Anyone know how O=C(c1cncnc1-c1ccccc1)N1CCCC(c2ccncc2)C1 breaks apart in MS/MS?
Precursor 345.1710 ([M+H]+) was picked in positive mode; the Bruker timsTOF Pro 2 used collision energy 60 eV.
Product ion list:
data = [(183.056, 28), (156.045, 15), (155.061, 7), (146.097, 9), (144.082, 23), (132.081, 20), (130.066, 67), (130.030, 7), (128.050, 82), (120.082, 100), (118.066, 20), (117.058, 18), (104.050, 17), (103.055, 7), (80.050, 7), (77.039, 8)]
CCS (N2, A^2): 185.0
